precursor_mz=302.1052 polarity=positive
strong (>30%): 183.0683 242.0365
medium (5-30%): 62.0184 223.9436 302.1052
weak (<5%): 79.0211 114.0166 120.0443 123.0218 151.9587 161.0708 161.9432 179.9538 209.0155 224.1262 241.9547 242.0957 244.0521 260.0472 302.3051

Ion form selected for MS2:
[M+H]+
Monoisotopic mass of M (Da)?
301.0982
Candidate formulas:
C11H21F2NO2S2 (-0.8 ppm), C16H16ClN3O (-0.9 ppm), C9H15F4N5S (-1.7 ppm), C11H16ClF4N3 (+3.4 ppm), C13H17ClFN3O2 (-4.7 ppm); 15 CHNOPSFCl formulas within 5 ppm
Formula:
C16H16ClN3O
Give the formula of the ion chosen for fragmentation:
C16H17ClN3O+
Major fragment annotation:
242.0365 C14H9ClNO+, 183.0683 C9H12ClN2+
Annotation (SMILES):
CN1C(=O)c2ccccc2NC(c2ccccc2Cl)N1C
Instrument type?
Orbitrap ID-X
Which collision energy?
NCE 20
